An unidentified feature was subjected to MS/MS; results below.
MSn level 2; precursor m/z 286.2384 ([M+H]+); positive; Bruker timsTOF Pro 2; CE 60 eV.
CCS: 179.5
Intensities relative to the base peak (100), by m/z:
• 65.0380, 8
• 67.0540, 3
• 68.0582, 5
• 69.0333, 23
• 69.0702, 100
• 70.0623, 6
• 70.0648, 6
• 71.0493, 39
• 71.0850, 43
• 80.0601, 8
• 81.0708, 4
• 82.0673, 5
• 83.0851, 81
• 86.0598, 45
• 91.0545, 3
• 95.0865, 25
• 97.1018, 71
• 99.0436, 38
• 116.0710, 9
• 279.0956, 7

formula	C16H31NO3
smiles	CCC(C)(C)C1CCC(NC(=O)C(C)(CO)CO)CC1
name	3-hydroxy-2-(hydroxymethyl)-2-methyl-N-[4-(2-methylbutan-2-yl)cyclohexyl]propanamide
